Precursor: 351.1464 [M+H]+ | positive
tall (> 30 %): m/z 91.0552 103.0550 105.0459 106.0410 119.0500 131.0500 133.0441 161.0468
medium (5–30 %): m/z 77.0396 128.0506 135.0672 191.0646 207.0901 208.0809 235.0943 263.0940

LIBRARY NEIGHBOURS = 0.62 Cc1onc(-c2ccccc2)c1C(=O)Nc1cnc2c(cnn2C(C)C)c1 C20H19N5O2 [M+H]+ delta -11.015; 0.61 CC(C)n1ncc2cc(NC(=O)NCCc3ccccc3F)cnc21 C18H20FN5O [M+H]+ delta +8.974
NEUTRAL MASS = 350.1379
CANDIDATE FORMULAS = C13H24Cl2N6O (+0.7 ppm), C10H20FN8O3P (+3.2 ppm), C19H18N4O3 (+3.5 ppm), C17H28Cl2O3 (-6.9 ppm), C19H21ClF2N2 (+8.5 ppm); 71 CHNOPSFCl formulas within 10 ppm
FORMULA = C19H18N4O3
DIAGNOSTIC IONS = 91.0552 = benzyl/tropylium; 77.0396 = phenyl
GROUPS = lactone, amide, benzene ring, pyridine, pyrazole
SMILES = CC(C)n1ncc2cc(NC(=O)C3Cc4ccccc4C(=O)O3)cnc21
INSTRUMENT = Bruker timsTOF Pro 2
COLLISION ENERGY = 60 eV
CCS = 191.2
